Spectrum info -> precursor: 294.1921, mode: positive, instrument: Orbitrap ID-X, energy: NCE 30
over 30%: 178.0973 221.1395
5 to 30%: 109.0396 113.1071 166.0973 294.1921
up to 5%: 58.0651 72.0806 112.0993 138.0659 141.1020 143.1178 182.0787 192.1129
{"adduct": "[M+H]+", "formula": "C14H23N5O2", "smiles": "CCNC(=O)CN1CCCN(C(=O)c2ccnn2C)CC1"}
